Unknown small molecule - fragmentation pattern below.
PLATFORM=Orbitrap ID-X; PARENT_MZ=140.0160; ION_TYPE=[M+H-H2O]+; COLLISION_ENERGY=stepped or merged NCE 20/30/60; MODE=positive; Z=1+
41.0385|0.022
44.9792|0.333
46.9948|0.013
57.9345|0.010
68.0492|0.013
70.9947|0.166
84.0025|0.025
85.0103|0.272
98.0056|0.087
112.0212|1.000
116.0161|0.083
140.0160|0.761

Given [M+H-H2O]+, one obtains M = 140.0160 + 17.0033 = 157.0193 Da.
3 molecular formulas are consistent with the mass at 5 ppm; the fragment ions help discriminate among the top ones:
C6H7NO2S -2.9 ppm, 99%
C3H5F2NO4 +4.0 ppm, 0%
Assigning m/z 41.0385 as C3H5+ works for C6H7NO2S; the same peak has no subformula in C3H5F2NO4.
Most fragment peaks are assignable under C6H7NO2S, so it is kept (-2.9 ppm, RDBE 4).
Major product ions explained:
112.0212 C5H6NS+, loss of carbon monoxide (CO)
98.0056 C4H4NS+, loss of C2H2O
Each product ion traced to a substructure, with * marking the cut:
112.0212 *CCc1cscn1
98.0056 *Cc1cscn1
Pretty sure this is O=C(O)CCc1cscn1 - formula checks out as C6H7NO2S.
